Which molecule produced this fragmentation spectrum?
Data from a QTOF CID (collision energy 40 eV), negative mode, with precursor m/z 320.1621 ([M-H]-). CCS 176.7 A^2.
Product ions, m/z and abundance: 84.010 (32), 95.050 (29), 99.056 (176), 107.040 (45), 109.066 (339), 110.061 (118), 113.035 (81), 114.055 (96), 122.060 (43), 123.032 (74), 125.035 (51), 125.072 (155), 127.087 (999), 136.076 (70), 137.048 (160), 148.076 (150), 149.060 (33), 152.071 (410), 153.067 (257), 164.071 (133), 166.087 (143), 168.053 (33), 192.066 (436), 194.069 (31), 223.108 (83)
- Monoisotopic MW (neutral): 321.1689
- Can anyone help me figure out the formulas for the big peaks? 192.066 C10H10NO3-, 152.071 C8H10NO2-, 127.087 C6H11N2O-
- Neutral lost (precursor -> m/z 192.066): C6H12N2O
- Suggest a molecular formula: C16H23N3O4
- Double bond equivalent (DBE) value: 7
- Structural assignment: CCCc1occc1C(=O)NCC(=O)N1CCCC1C(=O)NC
